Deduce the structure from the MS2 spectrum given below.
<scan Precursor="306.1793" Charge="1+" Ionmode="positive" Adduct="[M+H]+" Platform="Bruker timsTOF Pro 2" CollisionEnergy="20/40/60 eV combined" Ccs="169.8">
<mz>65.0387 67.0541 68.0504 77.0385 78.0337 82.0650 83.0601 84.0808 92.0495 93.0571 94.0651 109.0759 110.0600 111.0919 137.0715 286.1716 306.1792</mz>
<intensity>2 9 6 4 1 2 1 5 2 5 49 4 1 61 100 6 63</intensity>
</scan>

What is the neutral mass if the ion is [M+H]+? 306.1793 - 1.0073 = 305.1720 Da.
Formula: C14H22F3N3O, +1.7 ppm, RDBE 4 (one of 15 candidates at 10 ppm).
Peak-by-peak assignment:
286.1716 C14H22F2N3O+, loss of hydrogen fluoride (FH)
137.0715 C7H9N2O+, loss of C7H14F3N
111.0919 C6H11N2+, loss of C8H12F3NO
94.0651 C6H8N+, loss of C8H15F3N2O
93.0571 C6H7N+, loss of C8H16F3N2O
84.0808 C5H10N+, loss of C9H13F3N2O; tetrahydropyridinium (piperidine type)
77.0385 C6H5+, loss of C8H18F3N3O
68.0504 C4H6N+, loss of C10H17F3N2O
67.0541 C5H7+, loss of C9H16F3N3O
Pieces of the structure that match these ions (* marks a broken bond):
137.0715 *C(=O)N1CCC(C#N)CC1
111.0919 *N1CCC(C#N)CC1
94.0651 *CCC(C#N)CC*
93.0571 *CCC(C#N)CC*
Identification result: 4-cyano-N-(1,1,1-trifluoro-4,4-dimethylpentan-2-yl)piperidine-1-carboxamide (C14H22F3N3O) with SMILES CC(C)(C)CC(NC(=O)N1CCC(C#N)CC1)C(F)(F)F.
